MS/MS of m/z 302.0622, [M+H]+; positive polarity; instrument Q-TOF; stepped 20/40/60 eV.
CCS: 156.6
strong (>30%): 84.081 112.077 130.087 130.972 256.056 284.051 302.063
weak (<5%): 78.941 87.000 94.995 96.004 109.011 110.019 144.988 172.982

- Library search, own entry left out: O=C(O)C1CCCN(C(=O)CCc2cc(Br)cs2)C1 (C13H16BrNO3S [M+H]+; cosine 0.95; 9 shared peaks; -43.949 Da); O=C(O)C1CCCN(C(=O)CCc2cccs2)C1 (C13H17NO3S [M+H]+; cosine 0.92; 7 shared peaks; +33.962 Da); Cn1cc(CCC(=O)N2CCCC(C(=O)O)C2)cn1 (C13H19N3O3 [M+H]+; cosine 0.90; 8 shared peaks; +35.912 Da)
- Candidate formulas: C13H16ClNO3S (+3.3 ppm), C11H9F6NO2 (+3.9 ppm), C9H6F3N7O2 (+4.7 ppm), C8H16FN3O4S2 (-5.7 ppm); 51 CHNOPSFCl formulas within 10 ppm
- what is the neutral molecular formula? C13H16ClNO3S
- Composition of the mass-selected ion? C13H17ClNO3S+
- MS2 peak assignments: 284.051 C13H15ClNO2S+; 130.972 C5H4ClS+; 112.077 C6H10NO+
- Loss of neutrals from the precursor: H2O (water) to 284.051
- Does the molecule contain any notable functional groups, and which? carboxylic acid; amide; piperidine; thiophene; aryl chloride
- Give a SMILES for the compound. C1CC(C(=O)O)CN(C(=O)CCc2cc(Cl)cs2)C1
- Name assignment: 1-[3-(4-chlorothiophen-2-yl)propanoyl]piperidine-3-carboxylic acid
